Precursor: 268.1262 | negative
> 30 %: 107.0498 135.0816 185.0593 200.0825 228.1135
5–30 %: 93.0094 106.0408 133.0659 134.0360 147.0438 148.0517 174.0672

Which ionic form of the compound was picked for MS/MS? [M-H]-
Which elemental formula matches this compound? C13H17F2N3O
Major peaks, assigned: 228.1135 C13H14N3O-, 200.0825 C11H10N3O-, 185.0593 C10H7N3O-, 134.0360 C6H4N3O-, 107.0498 C7H7O-
Give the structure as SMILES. Cc1[nH]nc(C(F)F)c1NC(=O)C1C2CCCCC21
Which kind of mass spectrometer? Bruker timsTOF Pro 2
CE: 40 eV
Collision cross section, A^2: 172.1
